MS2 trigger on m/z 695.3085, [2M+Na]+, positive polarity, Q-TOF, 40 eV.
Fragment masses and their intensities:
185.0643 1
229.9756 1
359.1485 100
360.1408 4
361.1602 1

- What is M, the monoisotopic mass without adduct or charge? 336.1586
- Provide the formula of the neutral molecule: C19H20N4O2
- Any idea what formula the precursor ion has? C38H40N8NaO4+
- rdbe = 12
